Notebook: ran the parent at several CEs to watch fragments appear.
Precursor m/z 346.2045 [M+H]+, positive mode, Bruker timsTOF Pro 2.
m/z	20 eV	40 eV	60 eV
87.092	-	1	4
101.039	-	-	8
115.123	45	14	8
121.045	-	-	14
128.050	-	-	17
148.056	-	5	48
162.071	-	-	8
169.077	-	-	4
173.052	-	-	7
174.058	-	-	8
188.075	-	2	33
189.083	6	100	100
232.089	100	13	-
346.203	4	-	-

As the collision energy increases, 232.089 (C12H11FN3O+) gives way to 189.083 (C11H10FN2+) as the dominant ion.
FORMULA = C18H24FN5O
SMILES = CN1CCCN(C(=O)NC(c2ccccc2F)c2nccn2C)CC1
